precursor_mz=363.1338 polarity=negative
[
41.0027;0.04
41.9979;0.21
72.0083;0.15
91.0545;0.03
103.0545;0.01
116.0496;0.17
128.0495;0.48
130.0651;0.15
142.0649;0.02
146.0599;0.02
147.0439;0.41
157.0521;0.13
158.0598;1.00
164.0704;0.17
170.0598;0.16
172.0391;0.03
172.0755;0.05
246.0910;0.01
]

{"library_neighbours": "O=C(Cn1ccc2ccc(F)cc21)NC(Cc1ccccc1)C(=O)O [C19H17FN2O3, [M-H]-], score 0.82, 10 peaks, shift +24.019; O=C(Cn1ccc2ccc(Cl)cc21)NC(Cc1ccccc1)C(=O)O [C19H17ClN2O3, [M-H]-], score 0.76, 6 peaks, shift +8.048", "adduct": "[M-H]-", "neutral_mass": "364.1423", "candidate_formulas": "C12H26ClFN2O7 (-0.5 ppm), C21H20N2O4 (-3.4 ppm), C21H26ClFS (-4.7 ppm), C15H25ClF4O3 (-4.8 ppm); 49 CHNOPSFCl formulas within 5 ppm", "formula": "C21H20N2O4", "diagnostic_ions": "41.9979 = cyanate", "class": "Carboxylic acids and derivatives / Amino acids, peptides, and analogues", "name": "EiM08-11072", "smiles": "CC(=O)c1cn(CC(=O)NC(Cc2ccccc2)C(=O)O)c2ccccc12", "instrument": "Orbitrap ID-X", "collision_energy": "NCE 60"}
